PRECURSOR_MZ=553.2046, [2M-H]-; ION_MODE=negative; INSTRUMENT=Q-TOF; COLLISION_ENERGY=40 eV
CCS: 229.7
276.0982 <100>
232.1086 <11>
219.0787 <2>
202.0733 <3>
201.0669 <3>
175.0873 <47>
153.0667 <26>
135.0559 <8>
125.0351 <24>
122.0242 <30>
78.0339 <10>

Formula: C13H15N3O4
Smiles: CNC(=O)C1CCCN1C(=O)c1ccc(C(=O)O)nc1
